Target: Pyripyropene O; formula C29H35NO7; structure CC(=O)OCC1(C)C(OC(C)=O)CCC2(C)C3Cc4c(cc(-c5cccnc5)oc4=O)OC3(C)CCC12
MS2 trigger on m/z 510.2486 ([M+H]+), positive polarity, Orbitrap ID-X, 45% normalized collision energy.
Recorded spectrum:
strong (>30%): 148.0394 202.0502 [C11H8NO3+]
medium (5-30%): 106.0286 133.1012 [C10H13+] 189.1641 [C14H21+] 510.2503 [C29H36NO7+]
weak (<5%): 95.0854 [C7H11+] 105.0697 [C8H9+] 109.1011 [C8H13+] 119.0855 [C9H11+] 122.0600 160.0393 [C9H6NO2+]
